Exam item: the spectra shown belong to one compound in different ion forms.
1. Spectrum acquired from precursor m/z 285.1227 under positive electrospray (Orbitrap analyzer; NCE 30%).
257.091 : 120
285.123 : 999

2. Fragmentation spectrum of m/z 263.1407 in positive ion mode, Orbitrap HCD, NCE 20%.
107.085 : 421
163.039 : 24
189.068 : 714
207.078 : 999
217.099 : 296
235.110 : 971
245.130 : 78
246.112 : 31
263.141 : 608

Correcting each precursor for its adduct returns 262.1335 from 285.1227 as [M+Na]+; 262.1334 from 263.1407 as [M+H]+.
Q: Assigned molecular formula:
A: C12H23O4P
Q: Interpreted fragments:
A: from the [M+H]+ precursor, 235.110 C10H20O4P+, 217.099 C10H18O3P+, 207.078 C8H16O4P+, 189.068 C8H14O3P+, 107.085 C8H11+
Q: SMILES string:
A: CCOP(=O)(CC(=O)C1CCCCC1)OCC
Q: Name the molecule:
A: Diethyl (2-cyclohexyl-2-oxoethyl)phosphonate
